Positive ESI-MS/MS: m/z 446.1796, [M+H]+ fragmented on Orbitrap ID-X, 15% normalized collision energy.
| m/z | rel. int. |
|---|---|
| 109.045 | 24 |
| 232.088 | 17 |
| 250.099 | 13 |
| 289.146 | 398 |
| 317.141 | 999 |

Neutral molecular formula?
C22H22F3N5O2
Formula, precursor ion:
C22H23F3N5O2+
Assigned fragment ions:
317.141 C16H18FN4O2+, 289.146 C15H18FN4O+
Inferred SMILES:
CCc1c(C(=O)N(CC)CC(=O)Nc2c(F)cccc2F)nnn1Cc1ccc(F)cc1
